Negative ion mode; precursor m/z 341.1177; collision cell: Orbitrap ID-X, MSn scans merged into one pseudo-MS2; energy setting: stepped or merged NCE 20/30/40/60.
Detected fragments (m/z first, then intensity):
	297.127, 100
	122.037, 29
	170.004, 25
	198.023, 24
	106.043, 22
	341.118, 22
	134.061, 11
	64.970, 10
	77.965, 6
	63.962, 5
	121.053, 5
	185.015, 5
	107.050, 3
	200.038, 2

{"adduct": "[M-H]-", "formula": "C15H22N2O5S", "smiles": "COc1ccc(S(=O)(=O)N2CCCN(CC(=O)O)CC2)cc1C"}
